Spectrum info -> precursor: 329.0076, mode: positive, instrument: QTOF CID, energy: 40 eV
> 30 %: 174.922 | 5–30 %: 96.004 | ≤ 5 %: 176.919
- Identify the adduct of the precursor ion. [M+H]+
- State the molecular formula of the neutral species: C11H13BrN4OS
- Which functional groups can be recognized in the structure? amide; thiophene; aryl bromide
- Canonical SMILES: CC(=O)N(C)Cc1cn(Cc2ccc(Br)s2)nn1
